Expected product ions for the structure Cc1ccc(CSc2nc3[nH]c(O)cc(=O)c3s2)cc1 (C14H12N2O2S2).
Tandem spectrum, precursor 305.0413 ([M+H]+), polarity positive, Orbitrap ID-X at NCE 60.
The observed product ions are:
+++, over 30%: 105.0695
++, 5 to 30%: 79.0538; 200.9787
+, up to 5%: 103.0539
